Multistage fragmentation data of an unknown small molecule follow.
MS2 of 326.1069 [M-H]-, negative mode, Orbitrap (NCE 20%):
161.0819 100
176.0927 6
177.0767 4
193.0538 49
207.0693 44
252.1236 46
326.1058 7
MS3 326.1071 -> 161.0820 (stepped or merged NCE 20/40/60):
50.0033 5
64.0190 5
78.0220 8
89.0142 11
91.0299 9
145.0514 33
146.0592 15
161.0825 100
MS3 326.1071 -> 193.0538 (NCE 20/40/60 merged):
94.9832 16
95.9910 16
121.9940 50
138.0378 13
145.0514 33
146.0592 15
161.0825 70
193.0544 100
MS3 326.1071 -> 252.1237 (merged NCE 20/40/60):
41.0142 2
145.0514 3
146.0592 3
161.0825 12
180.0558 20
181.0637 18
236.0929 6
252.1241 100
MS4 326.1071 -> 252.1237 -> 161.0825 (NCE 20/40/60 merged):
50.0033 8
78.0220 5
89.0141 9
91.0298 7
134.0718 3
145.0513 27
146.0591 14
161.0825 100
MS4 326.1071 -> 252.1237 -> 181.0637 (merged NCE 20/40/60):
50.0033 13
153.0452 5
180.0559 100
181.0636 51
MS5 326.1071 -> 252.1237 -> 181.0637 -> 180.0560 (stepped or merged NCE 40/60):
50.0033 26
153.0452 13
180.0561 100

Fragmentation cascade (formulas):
C16H16N5OS- -(C8H7NOS)-> C8H9N4-
Neutral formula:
C16H17N5OS
Annotated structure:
CC(C)c1nnc2ccc(SCC(=O)Nc3ccccc3)nn12
